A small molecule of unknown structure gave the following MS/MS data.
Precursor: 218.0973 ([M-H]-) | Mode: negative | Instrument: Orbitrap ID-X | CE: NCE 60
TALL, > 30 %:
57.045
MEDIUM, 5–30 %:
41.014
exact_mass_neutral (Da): 219.1041. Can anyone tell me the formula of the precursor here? C8H16N3O2S-. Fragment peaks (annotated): 57.045 C2H5N2-, 41.014 CHN2-. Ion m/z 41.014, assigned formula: CHN2-. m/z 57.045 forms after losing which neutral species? C6H11NO2S. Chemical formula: C8H17N3O2S. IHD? 2. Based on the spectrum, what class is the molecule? Carboxylic acids and derivatives. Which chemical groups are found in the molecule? carboxylic acid; primary amine; thioether. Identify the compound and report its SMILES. CC(N)=NCCSCCC(N)C(=O)O.
